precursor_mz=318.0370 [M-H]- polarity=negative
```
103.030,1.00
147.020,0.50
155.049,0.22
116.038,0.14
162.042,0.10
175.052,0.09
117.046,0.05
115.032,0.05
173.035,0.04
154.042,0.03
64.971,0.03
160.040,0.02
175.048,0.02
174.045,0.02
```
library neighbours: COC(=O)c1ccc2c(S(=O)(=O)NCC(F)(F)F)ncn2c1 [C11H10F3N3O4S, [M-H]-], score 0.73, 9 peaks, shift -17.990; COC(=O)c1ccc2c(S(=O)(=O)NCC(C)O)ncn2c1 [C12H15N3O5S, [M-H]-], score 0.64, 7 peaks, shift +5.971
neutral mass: 319.0438
formula: C11H11F2N3O4S
fragments: 173.035 C9H5N2O2-; 117.046 C7H5N2-; 116.038 C7H4N2-
smiles: COC(=O)c1ccc2c(S(=O)(=O)NCC(F)F)ncn2c1
instrument: Bruker timsTOF Pro 2
collision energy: 40 eV
ccs: 170.2
